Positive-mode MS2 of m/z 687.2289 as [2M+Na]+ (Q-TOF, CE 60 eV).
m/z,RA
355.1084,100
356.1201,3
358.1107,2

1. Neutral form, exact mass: 332.1195
2. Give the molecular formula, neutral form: C17H20N2O3S
